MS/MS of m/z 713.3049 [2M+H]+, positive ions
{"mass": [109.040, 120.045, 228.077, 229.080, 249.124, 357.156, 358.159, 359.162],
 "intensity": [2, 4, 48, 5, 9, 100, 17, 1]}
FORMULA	C18H20N4O4
FRAGMENTS	357.156 C18H21N4O4+; 249.124 C13H17N2O3+; 228.077 C12H10N3O2+; 120.045 C7H6NO+
SMILES	Cc1cc(C(=O)Nc2ccc(C(=O)N3CCC(C(=O)O)CC3)cc2)n[nH]1
INSTRUMENT	Bruker timsTOF Pro 2
COLLISION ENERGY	20/40/60 eV combined
CCS	268.4
